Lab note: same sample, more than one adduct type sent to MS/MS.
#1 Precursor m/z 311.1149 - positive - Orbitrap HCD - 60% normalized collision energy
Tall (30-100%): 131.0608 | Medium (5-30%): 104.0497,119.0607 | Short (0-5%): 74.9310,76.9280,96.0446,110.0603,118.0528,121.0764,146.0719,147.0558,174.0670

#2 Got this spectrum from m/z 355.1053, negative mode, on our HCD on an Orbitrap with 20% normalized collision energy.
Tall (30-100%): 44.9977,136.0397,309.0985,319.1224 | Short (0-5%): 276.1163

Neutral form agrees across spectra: 310.1076 from 311.1149 as [M+H]+, 310.1071 from 355.1053 as [M+HCOO]-.
Which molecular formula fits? C16H14N4O3. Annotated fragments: from the [M+HCOO]- precursor, 309.0985 C16H13N4O3-; 44.9977 CHO2-. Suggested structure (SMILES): O=C(NCc1cnn2ccccc12)Nc1ccc2c(c1)OCO2.
